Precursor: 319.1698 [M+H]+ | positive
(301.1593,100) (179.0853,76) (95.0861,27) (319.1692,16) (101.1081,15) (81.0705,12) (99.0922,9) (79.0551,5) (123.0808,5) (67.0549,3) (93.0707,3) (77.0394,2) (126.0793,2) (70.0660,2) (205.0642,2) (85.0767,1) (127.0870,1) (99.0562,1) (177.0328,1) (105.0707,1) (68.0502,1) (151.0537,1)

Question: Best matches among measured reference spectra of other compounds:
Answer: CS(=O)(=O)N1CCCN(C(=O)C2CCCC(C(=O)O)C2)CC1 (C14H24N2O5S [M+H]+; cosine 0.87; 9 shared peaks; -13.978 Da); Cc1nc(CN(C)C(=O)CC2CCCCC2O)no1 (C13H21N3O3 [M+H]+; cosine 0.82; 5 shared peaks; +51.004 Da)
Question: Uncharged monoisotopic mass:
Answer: 318.1613
Question: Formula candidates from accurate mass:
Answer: C10H25F2N4O3P (-2.2 ppm), C14H26N2O4S (+3.8 ppm), C17H23ClN4 (+4.4 ppm), C14H27ClN4S (-6.2 ppm), C7H18F4N10 (-8.4 ppm); 32 CHNOPSFCl formulas within 10 ppm
Question: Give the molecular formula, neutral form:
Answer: C14H26N2O4S
Question: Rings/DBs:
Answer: 3
Question: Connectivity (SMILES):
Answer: CS(=O)(=O)N1CCCN(C(=O)CC2CCCCC2O)CC1
Question: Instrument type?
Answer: Bruker timsTOF Pro 2
Question: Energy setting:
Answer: stepped 20/40/60 eV
Question: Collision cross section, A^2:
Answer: 167.7
